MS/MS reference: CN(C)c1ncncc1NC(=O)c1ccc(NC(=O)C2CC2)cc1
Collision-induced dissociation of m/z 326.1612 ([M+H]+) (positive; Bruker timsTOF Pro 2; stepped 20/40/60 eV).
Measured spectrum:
{"mz_values": [92.0500,109.0640,120.0449,121.0390,123.0671,139.0984,165.0777,188.0712,326.1620],
 "intensity_values": [0.14,0.03,0.91,0.10,0.03,0.06,0.04,0.36,1.00]}
